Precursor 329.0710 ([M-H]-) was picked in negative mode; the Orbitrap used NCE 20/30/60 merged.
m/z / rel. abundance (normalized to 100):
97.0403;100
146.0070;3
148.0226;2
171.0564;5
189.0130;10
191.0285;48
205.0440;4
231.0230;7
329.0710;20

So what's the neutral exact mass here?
330.0787
Assign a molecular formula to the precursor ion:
C15H13N4O3S-
Annotated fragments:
231.0230 C11H7N2O2S-; 205.0440 C10H9N2OS-; 191.0285 C9H7N2OS-; 189.0130 C9H5N2OS-; 97.0403 C4H5N2O-
Predicted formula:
C15H14N4O3S
Compute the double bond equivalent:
11
Give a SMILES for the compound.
Cc1cc(NC(=O)Cn2cnc3sc4c(c3c2=O)CCC4)no1
